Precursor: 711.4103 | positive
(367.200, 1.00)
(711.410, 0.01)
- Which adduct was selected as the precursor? [2M+Na]+
- Proposed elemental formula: C20H28N2O3
- Determine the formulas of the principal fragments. 367.200 C20H28N2NaO3+
- Double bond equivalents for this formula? 8
- Instrument: Bruker timsTOF Pro 2
- CE: 20 eV
- Collision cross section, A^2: 274.1
